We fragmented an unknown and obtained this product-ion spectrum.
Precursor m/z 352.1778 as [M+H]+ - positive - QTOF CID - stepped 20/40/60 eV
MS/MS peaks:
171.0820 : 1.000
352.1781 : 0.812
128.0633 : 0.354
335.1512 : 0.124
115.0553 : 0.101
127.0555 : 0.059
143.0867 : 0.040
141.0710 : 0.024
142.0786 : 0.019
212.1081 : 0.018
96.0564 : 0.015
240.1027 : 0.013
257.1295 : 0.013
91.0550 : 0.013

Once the [M+H]+ adduct is accounted for, M = 352.1778 - 1.0073 = 351.1705 Da.
Formula: C19H21N5O2, +2.8 ppm, RDBE 12 (one of 38 candidates at 10 ppm).
Annotated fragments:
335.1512 C19H19N4O2+, loss of ammonia (H3N)
171.0820 C12H11O+, loss of C7H11N5O
143.0867 C11H11+, loss of C8H11N5O2
128.0633 C10H8+, loss of C9H14N5O2
127.0555 C10H7+, loss of C9H15N5O2
115.0553 C9H7+, loss of C10H15N5O2
Annotated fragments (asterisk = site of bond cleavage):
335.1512 *C(=O)C1Cn2c(C)nnc2CN1C(=O)c1ccc(C2=CCCC2)cc1
171.0820 *C(=O)c1ccc(C2=CCCC2)cc1
143.0867 *c1ccc(C2=CCCC2)cc1
The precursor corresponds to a C19H21N5O2 species with structure Cc1nnc2n1CC(C(N)=O)N(C(=O)c1ccc(C3=CCCC3)cc1)C2.
